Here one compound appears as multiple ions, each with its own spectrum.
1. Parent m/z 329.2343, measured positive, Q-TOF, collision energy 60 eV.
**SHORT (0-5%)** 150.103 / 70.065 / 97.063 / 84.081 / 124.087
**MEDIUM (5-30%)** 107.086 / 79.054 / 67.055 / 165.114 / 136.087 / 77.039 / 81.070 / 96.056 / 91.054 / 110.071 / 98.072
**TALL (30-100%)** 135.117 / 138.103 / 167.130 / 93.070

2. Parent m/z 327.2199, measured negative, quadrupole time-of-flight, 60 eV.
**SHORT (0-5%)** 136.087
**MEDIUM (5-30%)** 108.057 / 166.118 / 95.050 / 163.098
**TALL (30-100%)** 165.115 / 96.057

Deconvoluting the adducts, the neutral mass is 328.2270 from 329.2343 as [M+H]+, 328.2272 from 327.2199 as [M-H]-.
What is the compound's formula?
C19H28N4O
Assigned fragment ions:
from the [M-H]- precursor, 165.115 C8H13N4-, 163.098 C8H11N4-, 108.057 C5H6N3-, 96.057 C4H6N3-, 95.050 C6H7O-
Which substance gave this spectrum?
1-(adamantane-2-carbonyl)-3-(5-methyl-1H-1,2,4-triazol-3-yl)piperidine
Structure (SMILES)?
Cc1nc(C2CCCN(C(=O)C3C4CC5CC(C4)CC3C5)C2)n[nH]1
